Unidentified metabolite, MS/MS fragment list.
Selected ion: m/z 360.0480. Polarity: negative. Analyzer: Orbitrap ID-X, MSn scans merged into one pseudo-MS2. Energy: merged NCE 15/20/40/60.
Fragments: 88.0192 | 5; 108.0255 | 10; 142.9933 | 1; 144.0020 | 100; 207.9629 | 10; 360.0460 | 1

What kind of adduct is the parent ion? [M-H]-. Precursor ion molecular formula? C15H16ClFNO4S-. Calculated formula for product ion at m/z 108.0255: C6H3FN-. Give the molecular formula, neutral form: C15H17ClFNO4S. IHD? 7. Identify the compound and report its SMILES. CCOC(=O)C1=CCCCC1S(=O)(=O)Nc1ccc(F)cc1Cl.
